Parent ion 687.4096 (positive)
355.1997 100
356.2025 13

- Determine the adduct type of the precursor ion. [2M+Na]+
- What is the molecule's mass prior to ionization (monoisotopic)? 332.2100
- Write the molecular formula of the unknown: C19H28N2O3
- Formula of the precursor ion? C38H56N4NaO6+
- MS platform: Bruker timsTOF Pro 2
- Which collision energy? 40 eV
- Collision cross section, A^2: 274.5
